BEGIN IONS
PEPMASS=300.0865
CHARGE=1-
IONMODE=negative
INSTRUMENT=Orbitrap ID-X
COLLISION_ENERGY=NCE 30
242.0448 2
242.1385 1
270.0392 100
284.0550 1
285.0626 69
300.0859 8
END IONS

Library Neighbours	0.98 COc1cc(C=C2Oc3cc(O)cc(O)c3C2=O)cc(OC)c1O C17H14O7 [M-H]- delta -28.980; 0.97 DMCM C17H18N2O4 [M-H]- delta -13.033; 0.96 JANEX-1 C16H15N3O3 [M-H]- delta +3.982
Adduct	[M-H]-
Formula	C16H15NO5
Class	Quinolines and derivatives / Benzoquinolines
Np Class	Alkaloids / Anthranilic acid alkaloids / Acridone alkaloids
Groups	phenol; methoxy; benzene ring; pyridine
Name	1,5-dihydroxy-2,3-dimethoxy-10-methyl-9-acridone
Smiles	COc1cc2c(c(O)c1OC)c(=O)c1cccc(O)c1n2C
Main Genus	Glycosmis
